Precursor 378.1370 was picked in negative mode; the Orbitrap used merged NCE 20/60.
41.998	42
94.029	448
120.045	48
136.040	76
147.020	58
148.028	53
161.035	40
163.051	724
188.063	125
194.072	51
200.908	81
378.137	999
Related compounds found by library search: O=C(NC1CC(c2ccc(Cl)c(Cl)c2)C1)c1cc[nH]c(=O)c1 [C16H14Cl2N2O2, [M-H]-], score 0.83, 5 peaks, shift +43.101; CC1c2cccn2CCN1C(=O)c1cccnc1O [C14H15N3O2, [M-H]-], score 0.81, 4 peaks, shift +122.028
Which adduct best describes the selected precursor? [M-H]-
Formula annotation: C20H18FN5O2
What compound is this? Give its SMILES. O=C(c1cncc(O)c1)N1CCN(c2ncnc(-c3ccccc3)c2F)CC1
